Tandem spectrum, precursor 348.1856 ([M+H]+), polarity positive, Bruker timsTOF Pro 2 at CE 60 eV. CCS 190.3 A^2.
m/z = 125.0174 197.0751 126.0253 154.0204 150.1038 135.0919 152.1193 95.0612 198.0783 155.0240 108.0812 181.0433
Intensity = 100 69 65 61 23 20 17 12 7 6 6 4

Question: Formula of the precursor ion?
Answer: C17H26N5OS+
Question: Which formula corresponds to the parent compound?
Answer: C17H25N5OS
Question: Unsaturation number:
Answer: 8
Question: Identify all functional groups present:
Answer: urea; piperidine; imidazole; thiazole
Question: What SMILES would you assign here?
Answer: Cc1nc(CC(C)C)c(NC(=O)N2CCC(c3c[nH]cn3)CC2)s1
Question: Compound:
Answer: 4-(1H-imidazol-4-yl)-N-[2-methyl-4-(2-methylpropyl)-1,3-thiazol-5-yl]piperidine-1-carboxamide
